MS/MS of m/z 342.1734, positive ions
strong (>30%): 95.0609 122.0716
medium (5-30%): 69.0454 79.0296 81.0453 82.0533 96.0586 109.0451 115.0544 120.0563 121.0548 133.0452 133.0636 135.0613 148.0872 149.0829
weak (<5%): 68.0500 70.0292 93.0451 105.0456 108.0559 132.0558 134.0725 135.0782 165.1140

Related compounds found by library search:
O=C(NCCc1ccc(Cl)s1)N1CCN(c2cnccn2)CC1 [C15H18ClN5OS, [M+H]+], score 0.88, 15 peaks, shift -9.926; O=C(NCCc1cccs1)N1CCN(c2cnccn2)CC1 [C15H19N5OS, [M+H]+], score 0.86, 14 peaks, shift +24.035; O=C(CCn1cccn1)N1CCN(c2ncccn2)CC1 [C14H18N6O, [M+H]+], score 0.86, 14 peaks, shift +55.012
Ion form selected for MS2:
[M+H]+
Uncharged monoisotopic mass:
341.1652
Which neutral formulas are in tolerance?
C15H21F2N5O2 (-0.6 ppm), C18H20FN5O (+2.7 ppm), C14H29Cl2N3O2 (+7.2 ppm), C13H29ClN3O3P (+7.7 ppm), C14H31NO4S2 (-9.8 ppm); 37 CHNOPSFCl formulas within 10 ppm
What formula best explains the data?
C18H20FN5O
Which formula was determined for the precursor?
C18H21FN5O+
Main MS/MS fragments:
122.0716 C6H8N3+; 95.0609 C5H7N2+; 79.0296 C4H3N2+
Give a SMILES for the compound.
O=C(NC1CC1c1ccc(F)cc1)N1CCN(c2cnccn2)CC1
Instrument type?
Bruker timsTOF Pro 2
Collision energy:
60 eV
CCS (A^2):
173.5
